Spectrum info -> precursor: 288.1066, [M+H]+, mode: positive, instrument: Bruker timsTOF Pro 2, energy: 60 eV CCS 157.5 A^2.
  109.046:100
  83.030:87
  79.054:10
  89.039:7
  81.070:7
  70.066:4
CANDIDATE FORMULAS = C13H18FNO3S (+0.6 ppm), C11H20F3NS2 (+1.4 ppm), C14H11F2N5 (+3.7 ppm), C12H21Cl2F2N (-9.0 ppm); 31 CHNOPSFCl formulas within 10 ppm
FORMULA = C13H18FNO3S
FRAGMENTS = 109.046 C7H6F+; 89.039 C7H5+; 81.070 C6H9+; 79.054 C6H7+; 70.066 C4H8N+
GROUPS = sulfonamide; benzene ring; aryl fluoride
SMILES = Cc1cc(F)ccc1S(=O)(=O)NC(C)C1CCCO1
